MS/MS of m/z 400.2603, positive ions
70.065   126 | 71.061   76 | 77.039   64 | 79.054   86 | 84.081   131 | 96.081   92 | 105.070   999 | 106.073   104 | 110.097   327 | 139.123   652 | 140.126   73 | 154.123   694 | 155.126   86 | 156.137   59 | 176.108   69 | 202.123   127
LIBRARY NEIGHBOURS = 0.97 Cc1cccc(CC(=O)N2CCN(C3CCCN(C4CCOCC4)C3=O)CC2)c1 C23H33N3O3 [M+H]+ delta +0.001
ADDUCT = [M+H]+
NEUTRAL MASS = 399.2522
FORMULA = C23H33N3O3
FRAGMENTS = 154.123 C9H16NO+, 139.123 C8H15N2+, 105.070 C8H9+
RDBE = 9
SMILES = Cc1ccc(CC(=O)N2CCN(C3CCCN(C4CCOCC4)C3=O)CC2)cc1
NAME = 3-{4-[2-(4-methylphenyl)acetyl]piperazin-1-yl}-1-(oxan-4-yl)piperidin-2-one
INSTRUMENT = Bruker timsTOF Pro 2
COLLISION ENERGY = 60 eV
CCS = 200.9
